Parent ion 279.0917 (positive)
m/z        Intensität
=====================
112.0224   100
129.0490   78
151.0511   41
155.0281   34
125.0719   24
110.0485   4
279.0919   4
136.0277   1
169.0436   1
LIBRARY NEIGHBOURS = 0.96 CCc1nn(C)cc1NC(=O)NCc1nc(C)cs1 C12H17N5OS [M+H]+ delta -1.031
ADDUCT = [M+H]+
FORMULA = C12H14N4O2S
FRAGMENTS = 151.0511 C7H7N2O2+; 129.0490 C5H9N2S+; 112.0224 C5H6NS+
SMILES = COc1ncccc1NC(=O)NCc1nc(C)cs1
INSTRUMENT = Bruker timsTOF Pro 2
COLLISION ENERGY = 20 eV
CCS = 163.9
